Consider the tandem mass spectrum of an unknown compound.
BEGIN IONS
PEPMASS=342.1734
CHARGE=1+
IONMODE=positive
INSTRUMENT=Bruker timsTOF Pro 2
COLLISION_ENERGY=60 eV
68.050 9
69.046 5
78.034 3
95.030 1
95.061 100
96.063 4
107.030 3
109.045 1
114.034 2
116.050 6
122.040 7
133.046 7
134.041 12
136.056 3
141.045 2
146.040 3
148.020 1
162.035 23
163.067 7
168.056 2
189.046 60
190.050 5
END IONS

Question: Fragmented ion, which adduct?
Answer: [M+H]+
Question: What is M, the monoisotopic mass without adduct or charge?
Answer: 341.1652
Question: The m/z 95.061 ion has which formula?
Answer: C5H7N2+
Question: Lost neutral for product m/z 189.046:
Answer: C8H15N3
Question: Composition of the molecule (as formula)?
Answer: C18H20FN5O
Question: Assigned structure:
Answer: c1(C(=O)NC(C)c2cnn(C(C)C)c2)c[nH]nc1-c1ccccc1F
Question: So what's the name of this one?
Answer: 3-(2-fluorophenyl)-N-{1-[1-(propan-2-yl)-1H-pyrazol-4-yl]ethyl}-1H-pyrazole-4-carboxamide
